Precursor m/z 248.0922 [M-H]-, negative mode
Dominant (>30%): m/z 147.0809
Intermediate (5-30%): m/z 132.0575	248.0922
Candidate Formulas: C11H17F2NOS (-1.7 ppm), C13H15NO4 (-2.5 ppm), C8H15F4NO3 (+2.7 ppm), C14H16FNS (+2.9 ppm); 6 CHNOPSFCl formulas within 5 ppm
Formula: C13H15NO4
Precursor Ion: C13H14NO4-
Fragments: 147.0809 C10H11O-, 132.0575 C9H8O-
Smiles: COc1cccc(C2C(C(=O)O)CC(=O)N2C)c1
Instrument: Orbitrap ID-X
Collision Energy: 30% (normalized)
